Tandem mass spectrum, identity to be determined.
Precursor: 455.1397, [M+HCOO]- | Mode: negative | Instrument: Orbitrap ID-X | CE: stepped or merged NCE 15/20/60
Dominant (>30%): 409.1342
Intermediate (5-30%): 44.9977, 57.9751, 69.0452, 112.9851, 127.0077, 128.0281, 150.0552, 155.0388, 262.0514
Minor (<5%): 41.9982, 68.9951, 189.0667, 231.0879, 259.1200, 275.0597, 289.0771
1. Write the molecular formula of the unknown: C21H22N4O3S
2. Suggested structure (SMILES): CCn1c(CNC(=O)c2ccc(OC)cc2)nnc1SCC(=O)c1ccccc1
